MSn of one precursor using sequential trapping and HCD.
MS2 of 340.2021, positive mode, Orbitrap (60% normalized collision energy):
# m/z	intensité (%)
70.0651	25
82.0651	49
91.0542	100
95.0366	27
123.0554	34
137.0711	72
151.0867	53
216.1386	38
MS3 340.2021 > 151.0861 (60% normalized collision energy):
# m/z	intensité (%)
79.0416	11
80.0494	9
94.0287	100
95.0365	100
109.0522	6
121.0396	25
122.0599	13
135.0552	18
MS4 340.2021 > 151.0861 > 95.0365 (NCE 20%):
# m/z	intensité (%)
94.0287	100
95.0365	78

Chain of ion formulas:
C20H26N3O2+ -(C12H15NO)-> C8H11N2O+ -(C3H6N)-> C5H5NO+
Adduct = [M+H]+
Formula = C20H25N3O2
Smiles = c1ccccc1CC(C)C(=O)N1CCN(c2ccncc2OC)CC1
